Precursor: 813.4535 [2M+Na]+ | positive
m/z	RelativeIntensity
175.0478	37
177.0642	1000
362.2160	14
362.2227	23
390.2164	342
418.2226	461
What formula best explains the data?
C22H29N5O2
Groups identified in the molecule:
amide; benzene ring; piperidine
Compound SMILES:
O=C(Cn1cc(C(=O)N2CCCC3(CCCCc4ccccc43)C2)nn1)N(C)C
Instrument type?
Bruker timsTOF Pro 2
Which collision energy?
60 eV
CCS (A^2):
287.4
